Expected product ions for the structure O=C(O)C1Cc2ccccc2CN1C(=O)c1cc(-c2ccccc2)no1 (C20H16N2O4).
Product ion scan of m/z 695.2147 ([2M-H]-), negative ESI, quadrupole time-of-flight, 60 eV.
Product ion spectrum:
s (30-100%) at m/z 172.075 [C11H10NO-] / 200.070.
m (5-30%) at m/z 96.008 [C4H2NO2-] / 116.049 [C8H6N-] / 130.065 [C9H8N-] / 144.047 [C9H6NO-] / 145.048 / 158.061 [C10H8NO-] / 172.041 [C10H6NO2-].
CCS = 254.8
